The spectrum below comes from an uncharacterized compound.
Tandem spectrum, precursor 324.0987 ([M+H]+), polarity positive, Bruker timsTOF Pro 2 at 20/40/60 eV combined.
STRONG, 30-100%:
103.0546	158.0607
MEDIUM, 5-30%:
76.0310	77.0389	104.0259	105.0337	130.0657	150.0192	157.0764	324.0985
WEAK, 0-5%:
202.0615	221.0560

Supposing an [M+H]+ ion, M works out to 324.0987 - 1.0073 = 323.0914 Da.
A 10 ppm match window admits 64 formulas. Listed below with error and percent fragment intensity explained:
C14H14FN3O5 -1.0 ppm, 100%
C17H13N3O4 +2.5 ppm, 100%
C12H14ClN7O2 +5.2 ppm, 100%
C11H14N7O3P +5.7 ppm, 100%
Equal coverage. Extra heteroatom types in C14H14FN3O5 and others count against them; C17H13N3O4 stands (+2.5 ppm, RDBE 13).
Product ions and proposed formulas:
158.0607 C10H8NO+, loss of C7H6N2O3
150.0192 C7H4NO3+, loss of C10H10N2O
130.0657 C9H8N+, loss of C8H6N2O4
105.0337 C7H5O+, loss of C10H9N3O3; benzoyl
77.0389 C6H5+, loss of C11H9N3O4; phenyl
Suggested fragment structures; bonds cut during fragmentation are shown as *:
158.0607 *Cc1coc(-c2ccccc2)n1
150.0192 *C(=O)c1cccc([N+](=O)[O-])c1
105.0337 *C(=O)c1cccc(*)c1
77.0389 *c1ccccc1
Verdict: 3-nitro-N-[(2-phenyl-1,3-oxazol-4-yl)methyl]benzamide, formula C17H13N3O4, SMILES O=C(NCc1coc(-c2ccccc2)n1)c1cccc([N+](=O)[O-])c1.
Some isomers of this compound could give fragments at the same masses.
